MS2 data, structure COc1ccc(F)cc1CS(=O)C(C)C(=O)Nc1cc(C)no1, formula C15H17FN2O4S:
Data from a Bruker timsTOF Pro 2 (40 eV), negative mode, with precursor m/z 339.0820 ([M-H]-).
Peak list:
200.0256 | 22%
166.9980 | 2%
97.0414 | 100%
96.0331 | 16%
CCS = 175.3
